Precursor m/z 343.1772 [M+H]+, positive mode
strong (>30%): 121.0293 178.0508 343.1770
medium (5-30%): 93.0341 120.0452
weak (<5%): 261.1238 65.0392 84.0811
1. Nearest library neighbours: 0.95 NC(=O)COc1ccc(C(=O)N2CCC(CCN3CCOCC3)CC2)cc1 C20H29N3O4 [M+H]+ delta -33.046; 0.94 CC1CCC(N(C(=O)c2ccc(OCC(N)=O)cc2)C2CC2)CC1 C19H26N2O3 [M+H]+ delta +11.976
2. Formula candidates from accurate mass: C18H22N4O3 (+2.1 ppm), C14H27FO8 (+2.7 ppm), C9H27N8O2PS (-4.7 ppm), C13H28FN2O5P (-6.0 ppm), C16H21F3N4O (+9.3 ppm); 47 CHNOPSFCl formulas within 10 ppm
3. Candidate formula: C18H22N4O3
4. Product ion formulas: 261.1238 C14H17N2O3+; 178.0508 C9H8NO3+; 121.0293 C7H5O2+; 120.0452 C7H6NO+; 93.0341 C6H5O+
5. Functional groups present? amide; benzene ring; piperidine; pyrazole
6. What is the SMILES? Cc1cnn(C2CCCN(C(=O)c3ccc(OCC(N)=O)cc3)C2)c1
7. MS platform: Bruker timsTOF Pro 2
8. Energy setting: 20/40/60 eV combined
9. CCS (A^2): 187.6
